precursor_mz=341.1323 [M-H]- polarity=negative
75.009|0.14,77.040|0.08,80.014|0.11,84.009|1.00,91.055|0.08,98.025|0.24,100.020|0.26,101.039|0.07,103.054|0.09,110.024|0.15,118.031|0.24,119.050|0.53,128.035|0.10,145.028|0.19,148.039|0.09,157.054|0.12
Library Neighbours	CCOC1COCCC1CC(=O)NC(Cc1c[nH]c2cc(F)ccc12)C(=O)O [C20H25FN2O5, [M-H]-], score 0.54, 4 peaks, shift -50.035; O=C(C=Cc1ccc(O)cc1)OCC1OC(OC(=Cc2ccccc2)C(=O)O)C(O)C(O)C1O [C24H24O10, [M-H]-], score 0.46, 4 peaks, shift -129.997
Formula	C16H20F2N2O4
Smiles	CCN1C(=O)COC(C(=O)NCC(F)(F)CO)C1c1ccccc1
Instrument	Bruker timsTOF Pro 2
Collision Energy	60 eV
Ccs	175.4
